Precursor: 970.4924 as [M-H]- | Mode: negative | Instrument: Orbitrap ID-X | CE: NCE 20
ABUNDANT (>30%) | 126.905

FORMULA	C20H4Cl4I4O5
FRAGMENTS	126.905 I-
DIAGNOSTIC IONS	126.905 = iodide
SMILES	O=C1OC2(c3cc(I)c(O)c(I)c3Oc3c2cc(I)c(O)c3I)c2c(Cl)c(Cl)c(Cl)c(Cl)c21
NAME	Rose Bengal lactone
